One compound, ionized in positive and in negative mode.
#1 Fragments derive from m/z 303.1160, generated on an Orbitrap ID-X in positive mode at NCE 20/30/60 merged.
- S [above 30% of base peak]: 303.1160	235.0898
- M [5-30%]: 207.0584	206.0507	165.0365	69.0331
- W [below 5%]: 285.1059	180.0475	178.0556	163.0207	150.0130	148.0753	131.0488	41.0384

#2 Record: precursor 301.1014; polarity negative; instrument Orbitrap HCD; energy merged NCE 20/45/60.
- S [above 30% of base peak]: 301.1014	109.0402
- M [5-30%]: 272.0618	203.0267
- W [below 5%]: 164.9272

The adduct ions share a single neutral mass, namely 302.1087 from 303.1160 as [M+H]+, 302.1087 from 301.1014 as [M-H]-.
1. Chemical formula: C16H18N2O2S
2. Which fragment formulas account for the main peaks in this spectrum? from the [M+H]+ precursor, 235.0898 C12H15N2OS+, 207.0584 C10H11N2OS+, 206.0507 C10H10N2OS+, 69.0331 C4H5O+
3. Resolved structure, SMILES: N(C(=O)C1CC1)c1nc(-c2ccc(OCC)cc2)c(C)s1
4. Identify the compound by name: N-[4-(4-ethoxyphenyl)-5-methyl-1,3-thiazol-2-yl]cyclopropanecarboxamide
